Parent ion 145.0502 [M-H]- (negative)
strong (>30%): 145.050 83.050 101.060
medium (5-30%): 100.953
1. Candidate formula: C6H10O4
2. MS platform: Orbitrap ID-X
3. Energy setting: NCE 15%
